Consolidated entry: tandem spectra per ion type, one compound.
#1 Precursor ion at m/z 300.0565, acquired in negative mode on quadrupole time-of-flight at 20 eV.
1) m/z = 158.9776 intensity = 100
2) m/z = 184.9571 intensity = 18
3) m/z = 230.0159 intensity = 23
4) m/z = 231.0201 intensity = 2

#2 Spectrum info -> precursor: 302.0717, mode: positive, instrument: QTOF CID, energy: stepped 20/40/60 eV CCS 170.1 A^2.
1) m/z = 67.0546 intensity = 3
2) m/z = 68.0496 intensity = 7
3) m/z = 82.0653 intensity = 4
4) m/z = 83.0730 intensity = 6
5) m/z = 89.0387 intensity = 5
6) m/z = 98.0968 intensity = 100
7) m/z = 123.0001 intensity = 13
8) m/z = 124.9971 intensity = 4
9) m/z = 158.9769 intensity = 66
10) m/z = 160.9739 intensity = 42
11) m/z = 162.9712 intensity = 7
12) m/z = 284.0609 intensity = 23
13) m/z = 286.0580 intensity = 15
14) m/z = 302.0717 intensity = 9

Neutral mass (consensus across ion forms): 301.0638 from 300.0565 as [M-H]-; 301.0644 from 302.0717 as [M+H]+
- Formula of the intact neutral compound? C14H17Cl2NO2
- Fragmentation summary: from the [M+H]+ precursor, 284.0609 C14H16Cl2NO+, 158.9769 C7H5Cl2+, 123.0001 C7H4Cl+, 98.0968 C6H12N+, 68.0496 C4H6N+
- Structure, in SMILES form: CN(CC(O)C1CC1)C(=O)Cc1ccc(Cl)c(Cl)c1
